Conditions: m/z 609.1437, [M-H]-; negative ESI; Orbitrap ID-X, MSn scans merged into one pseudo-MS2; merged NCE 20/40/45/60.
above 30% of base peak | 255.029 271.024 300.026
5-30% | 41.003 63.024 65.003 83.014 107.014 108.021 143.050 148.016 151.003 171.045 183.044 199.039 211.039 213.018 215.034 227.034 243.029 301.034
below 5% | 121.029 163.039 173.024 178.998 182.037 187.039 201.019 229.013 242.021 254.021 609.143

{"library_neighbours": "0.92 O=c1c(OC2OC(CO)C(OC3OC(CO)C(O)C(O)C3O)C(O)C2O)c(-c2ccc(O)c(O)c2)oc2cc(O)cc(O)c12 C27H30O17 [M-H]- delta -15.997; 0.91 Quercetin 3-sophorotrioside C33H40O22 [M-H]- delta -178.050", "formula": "C27H30O16", "precursor_ion": "C27H29O16-", "fragments": "301.034 C15H9O7-, 300.026 C15H8O7-, 271.024 C14H7O6-, 255.029 C14H7O5-, 151.003 C7H3O4-", "diagnostic_ions": "151.003 = flavonoid A-ring RDA ion (1,3A-)", "np_class": "Shikimates and Phenylpropanoids; Flavonoids", "smiles": "CC1OC(OCC2OC(Oc3c(-c4ccc(O)c(O)c4)oc4cc(O)cc(O)c4c3=O)C(O)C(O)C2O)C(O)C(O)C1O", "name": "RUTIN", "reported_from": "Hypericum perforatum, Styphnolobium japonicum, Vitis vinifera and 667 more"}
